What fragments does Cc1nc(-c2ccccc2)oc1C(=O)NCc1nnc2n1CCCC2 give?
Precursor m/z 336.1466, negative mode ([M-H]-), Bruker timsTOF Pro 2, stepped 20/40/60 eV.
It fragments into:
Mass = 336.1472; 177.0783; 158.0614; 149.0830; 130.0661; 117.0351
height = 85; 5; 63; 3; 2; 100
Ion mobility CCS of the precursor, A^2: 189.8
